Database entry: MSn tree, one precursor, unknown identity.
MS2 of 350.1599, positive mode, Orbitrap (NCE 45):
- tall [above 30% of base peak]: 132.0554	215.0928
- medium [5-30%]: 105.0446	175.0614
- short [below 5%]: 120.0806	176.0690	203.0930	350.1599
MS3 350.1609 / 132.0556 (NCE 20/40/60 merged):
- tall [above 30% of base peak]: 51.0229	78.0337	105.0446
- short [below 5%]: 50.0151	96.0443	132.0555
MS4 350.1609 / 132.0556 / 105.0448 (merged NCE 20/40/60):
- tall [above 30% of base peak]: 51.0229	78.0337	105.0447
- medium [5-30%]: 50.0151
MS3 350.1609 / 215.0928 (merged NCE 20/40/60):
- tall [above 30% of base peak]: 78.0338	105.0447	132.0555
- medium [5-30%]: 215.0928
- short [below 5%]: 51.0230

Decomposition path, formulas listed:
C19H20N5O2+, minus C12H14N2O2 gives C7H6N3+, minus CHN gives C6H5N2+
C19H20N5O2+, minus C8H9NO gives C11H11N4O+
{"adduct": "[M+H]+", "formula": "C19H19N5O2", "smiles": "n1(C2CC2)c(-c2cccnc2)nn(CC(=O)Nc2ccccc2C)c1=O"}
